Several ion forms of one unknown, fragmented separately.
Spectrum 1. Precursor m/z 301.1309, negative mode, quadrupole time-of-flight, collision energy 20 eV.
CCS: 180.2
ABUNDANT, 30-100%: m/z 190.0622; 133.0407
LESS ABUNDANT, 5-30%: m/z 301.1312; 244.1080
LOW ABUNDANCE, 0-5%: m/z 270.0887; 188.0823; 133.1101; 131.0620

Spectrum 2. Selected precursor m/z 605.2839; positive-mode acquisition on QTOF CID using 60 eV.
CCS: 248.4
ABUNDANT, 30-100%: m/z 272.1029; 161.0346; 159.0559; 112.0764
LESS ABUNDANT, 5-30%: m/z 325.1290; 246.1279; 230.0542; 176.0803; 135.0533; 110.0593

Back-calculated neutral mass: 302.1382 from 301.1309 as [M-H]-; 302.1383 from 605.2839 as [2M+H]+.
Elemental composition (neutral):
C15H18N4O3
Fragment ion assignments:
from the [M-H]- precursor, 244.1080 C13H14N3O2-; 190.0622 C9H8N3O2-; 133.0407 C7H5N2O-; 131.0620 C8H7N2-
2D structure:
CNC(=O)Nc1cccc(NC(=O)c2cc(C(C)C)no2)c1
